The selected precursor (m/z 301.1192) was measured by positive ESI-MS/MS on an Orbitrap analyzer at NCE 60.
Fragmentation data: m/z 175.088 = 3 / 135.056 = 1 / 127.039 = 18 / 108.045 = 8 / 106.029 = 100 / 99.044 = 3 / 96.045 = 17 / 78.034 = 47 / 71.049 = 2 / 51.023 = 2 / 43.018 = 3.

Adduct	[M+H]+
Formula	C16H16N2O4
Smiles	Cc1cc(OC2CCN(C(=O)c3cccnc3)C2)cc(=O)o1
